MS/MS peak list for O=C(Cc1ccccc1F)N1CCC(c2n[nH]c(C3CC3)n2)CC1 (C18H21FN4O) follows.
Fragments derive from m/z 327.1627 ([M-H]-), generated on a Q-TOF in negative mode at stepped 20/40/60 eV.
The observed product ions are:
327.1638, 11 (C18H20FN4O-) | 191.1304, 100 (C10H15N4-) | 189.1142, 5 (C10H13N4-) | 147.0806, 3 | 134.0728, 7 (C7H8N3-)
Ion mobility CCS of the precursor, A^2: 186.7
